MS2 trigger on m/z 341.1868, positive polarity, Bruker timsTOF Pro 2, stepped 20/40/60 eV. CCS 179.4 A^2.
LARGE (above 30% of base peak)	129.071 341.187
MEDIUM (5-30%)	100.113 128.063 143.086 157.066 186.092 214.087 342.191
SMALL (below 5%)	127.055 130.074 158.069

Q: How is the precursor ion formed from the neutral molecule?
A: [M+H]+
Q: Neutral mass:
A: 340.1787
Q: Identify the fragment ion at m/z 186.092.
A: C12H12NO+
Q: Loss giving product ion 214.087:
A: C7H13NO
Q: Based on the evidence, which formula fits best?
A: C20H24N2O3
Q: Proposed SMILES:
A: O=C(CN1C(=O)CC2(CCc3ccccc32)C1=O)N1CCCCCC1
